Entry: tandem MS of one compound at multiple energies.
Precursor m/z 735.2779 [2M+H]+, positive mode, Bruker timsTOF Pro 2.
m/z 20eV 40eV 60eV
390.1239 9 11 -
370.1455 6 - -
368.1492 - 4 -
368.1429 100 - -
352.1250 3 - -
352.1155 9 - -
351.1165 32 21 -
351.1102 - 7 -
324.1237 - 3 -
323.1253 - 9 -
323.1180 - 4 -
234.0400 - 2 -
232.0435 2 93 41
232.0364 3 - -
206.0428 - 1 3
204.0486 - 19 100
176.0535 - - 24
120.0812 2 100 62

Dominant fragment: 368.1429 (C20H22N3O2S+) at low energy, 204.0486 (C11H10NOS+) at high energy.
FRAGMENTS: 368.1429 C20H22N3O2S+; 351.1165 C20H19N2O2S+; 232.0435 C12H10NO2S+; 204.0486 C11H10NOS+; 176.0535 C10H10NS+; 120.0812 C8H10N+
FORMULA: C20H21N3O2S
SMILES: Cc1sc(=O)n(CC(=O)N(C)c2ccc(CN)cc2)c1-c1ccccc1
NAME: N-[4-(aminomethyl)phenyl]-N-methyl-2-(5-methyl-2-oxo-4-phenyl-2,3-dihydro-1,3-thiazol-3-yl)acetamide
